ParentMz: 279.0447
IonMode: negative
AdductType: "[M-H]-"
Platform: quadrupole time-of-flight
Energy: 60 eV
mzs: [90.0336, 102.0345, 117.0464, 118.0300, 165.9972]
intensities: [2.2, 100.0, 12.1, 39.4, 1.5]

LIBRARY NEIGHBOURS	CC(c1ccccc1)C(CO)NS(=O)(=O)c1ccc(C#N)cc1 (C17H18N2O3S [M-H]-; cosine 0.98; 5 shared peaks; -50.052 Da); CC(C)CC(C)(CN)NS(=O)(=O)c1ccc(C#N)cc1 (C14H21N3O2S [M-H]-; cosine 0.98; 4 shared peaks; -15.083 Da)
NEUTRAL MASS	280.0518
FORMULA	C12H12N2O4S
SMILES	N#Cc1ccc(S(=O)(=O)N2CCC(C(=O)O)C2)cc1
